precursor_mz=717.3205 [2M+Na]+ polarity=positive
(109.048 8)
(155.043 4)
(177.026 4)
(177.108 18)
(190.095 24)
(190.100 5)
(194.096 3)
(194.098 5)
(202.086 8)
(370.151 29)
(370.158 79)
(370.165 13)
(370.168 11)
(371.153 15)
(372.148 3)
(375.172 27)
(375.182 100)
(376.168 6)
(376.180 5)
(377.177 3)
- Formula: C18H22FN3O3
- MS2 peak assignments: 190.100 C10H14FNNa+; 190.095 C8H13N3NaO+; 177.108 C12H14F+
- SMILES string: C(=O)(CN1CCC(=O)NC1=O)NC(c1ccc(F)cc1)C1CCCC1
- Instrument: Bruker timsTOF Pro 2
- CE: 60 eV
- CCS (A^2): 256.5
